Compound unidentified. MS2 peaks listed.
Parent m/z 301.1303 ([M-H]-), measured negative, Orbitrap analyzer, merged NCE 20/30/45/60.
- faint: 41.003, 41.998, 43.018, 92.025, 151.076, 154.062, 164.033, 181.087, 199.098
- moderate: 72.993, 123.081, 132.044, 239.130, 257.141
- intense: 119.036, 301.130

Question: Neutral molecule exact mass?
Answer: 302.1379
Question: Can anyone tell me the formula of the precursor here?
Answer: C15H17N4O3-
Question: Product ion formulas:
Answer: 257.141 C14H17N4O-, 239.130 C14H15N4-, 132.044 C6H4N4-, 123.081 C8H11O-, 119.036 C5H3N4-, 92.025 C4H2N3-, 72.993 C2HO3-
Question: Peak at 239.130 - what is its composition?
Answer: C14H15N4-
Question: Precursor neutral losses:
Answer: CO2 (carbon dioxide) to 257.141
Question: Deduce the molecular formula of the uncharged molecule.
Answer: C15H18N4O3
Question: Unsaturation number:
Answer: 9
Question: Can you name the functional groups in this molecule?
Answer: carboxylic acid, aniline nitrogen, nitrile, piperidine, pyrimidine
Question: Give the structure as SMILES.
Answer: N#Cc1cncnc1N1CCC(C2CCC(C(=O)O)O2)CC1
